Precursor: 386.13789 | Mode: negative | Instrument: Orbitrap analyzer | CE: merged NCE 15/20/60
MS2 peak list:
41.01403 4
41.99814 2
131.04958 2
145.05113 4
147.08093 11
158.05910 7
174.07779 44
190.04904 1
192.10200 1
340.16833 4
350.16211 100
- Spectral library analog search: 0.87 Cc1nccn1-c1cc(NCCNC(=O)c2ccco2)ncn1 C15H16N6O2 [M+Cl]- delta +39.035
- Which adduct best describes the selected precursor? [M+Cl]-
- Possible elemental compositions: C14H22ClN9 (-0.5 ppm), C19H21N5O2 (-3.0 ppm), C12H26N5O5P (+3.8 ppm), C16H30FNO2S2 (-4.9 ppm); 21 CHNOPSFCl formulas within 5 ppm
- Molecular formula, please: C19H21N5O2
- Degrees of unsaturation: 12
- Functional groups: amide; alcohol; benzene ring; pyridine
- SMILES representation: CC(O)(CCc1ccccc1)C(=O)NCc1nc(-c2ccccn2)n[nH]1
